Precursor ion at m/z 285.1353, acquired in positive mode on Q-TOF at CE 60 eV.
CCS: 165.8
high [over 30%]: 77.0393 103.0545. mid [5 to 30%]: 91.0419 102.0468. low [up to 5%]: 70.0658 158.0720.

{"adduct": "[M+H]+", "candidate_formulas": "C15H16N4O2 (+2.5 ppm), C11H21FO7 (+3.1 ppm), C15H24OS2 (+4.1 ppm), C7H21ClN8S (-6.4 ppm), C8H13FN10O (+7.9 ppm); 25 CHNOPSFCl formulas within 10 ppm", "formula": "C15H16N4O2", "groups": "imide; benzene ring", "smiles": "CC1(C)CC(=O)N(Cc2cnn(-c3ccccc3)n2)C1=O"}
